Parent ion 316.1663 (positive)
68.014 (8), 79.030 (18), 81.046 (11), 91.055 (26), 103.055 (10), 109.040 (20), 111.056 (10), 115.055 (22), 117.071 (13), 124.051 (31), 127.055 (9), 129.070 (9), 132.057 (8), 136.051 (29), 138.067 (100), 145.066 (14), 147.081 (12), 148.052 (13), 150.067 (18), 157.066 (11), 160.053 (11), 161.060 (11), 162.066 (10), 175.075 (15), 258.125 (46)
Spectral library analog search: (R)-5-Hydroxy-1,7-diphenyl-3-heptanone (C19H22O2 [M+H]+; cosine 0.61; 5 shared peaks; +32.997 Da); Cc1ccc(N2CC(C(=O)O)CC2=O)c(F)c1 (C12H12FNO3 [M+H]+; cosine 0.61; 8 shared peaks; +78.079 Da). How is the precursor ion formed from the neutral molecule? [M+H]+. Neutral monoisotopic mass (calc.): 315.1583. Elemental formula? C17H21N3O3. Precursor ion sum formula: C17H22N3O3+. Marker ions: 91.055 = benzyl/tropylium. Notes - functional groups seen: methoxy; benzene ring; pyrrolidine; pyrimidine. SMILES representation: O(C)c1cccc(C2CCN(c3cc(OC)ncn3)C2)c1OC. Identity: 4-[3-(2,3-dimethoxyphenyl)pyrrolidin-1-yl]-6-methoxypyrimidine. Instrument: Bruker timsTOF Pro 2. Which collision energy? 60 eV. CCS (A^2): 177.5.
